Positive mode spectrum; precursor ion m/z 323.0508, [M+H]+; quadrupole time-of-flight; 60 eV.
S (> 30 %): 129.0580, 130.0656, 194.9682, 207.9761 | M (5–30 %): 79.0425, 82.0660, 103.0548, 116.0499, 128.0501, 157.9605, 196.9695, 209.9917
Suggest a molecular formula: C13H15BrN4O. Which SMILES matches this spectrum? Cc1noc(CN2CCCC2c2cncc(Br)c2)n1. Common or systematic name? 3-bromo-5-{1-[(3-methyl-1,2,4-oxadiazol-5-yl)methyl]pyrrolidin-2-yl}pyridine.
